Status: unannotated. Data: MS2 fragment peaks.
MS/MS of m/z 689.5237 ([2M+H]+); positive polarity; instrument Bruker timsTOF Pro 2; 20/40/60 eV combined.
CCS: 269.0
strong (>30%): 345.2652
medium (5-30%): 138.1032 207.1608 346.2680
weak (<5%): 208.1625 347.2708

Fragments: 345.2652 C20H33N4O+; 207.1608 C11H19N4+; 138.1032 C7H12N3+
Formula: C20H32N4O
Smiles: C1CCC(c2nnc3n2CCCCC3)N1C(=O)CC1CCCCCC1
